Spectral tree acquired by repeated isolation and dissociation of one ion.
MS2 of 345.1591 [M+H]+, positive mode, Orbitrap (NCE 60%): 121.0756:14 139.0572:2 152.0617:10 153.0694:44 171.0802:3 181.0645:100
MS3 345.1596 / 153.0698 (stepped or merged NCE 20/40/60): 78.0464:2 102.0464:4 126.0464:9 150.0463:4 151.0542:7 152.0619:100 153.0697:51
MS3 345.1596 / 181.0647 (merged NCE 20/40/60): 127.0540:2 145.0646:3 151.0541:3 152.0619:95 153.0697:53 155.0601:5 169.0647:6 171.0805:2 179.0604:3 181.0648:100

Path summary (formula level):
C22H21N2O2+, minus C10H12N2O2 gives C12H9+
C22H21N2O2+, minus C9H12N2O gives C13H9O+
Formula	C22H20N2O2
Name	N-{4-[acetyl(methyl)amino]phenyl}-4-biphenylcarboxamide
Smiles	CC(=O)N(C)c1ccc(NC(=O)c2ccc(-c3ccccc3)cc2)cc1
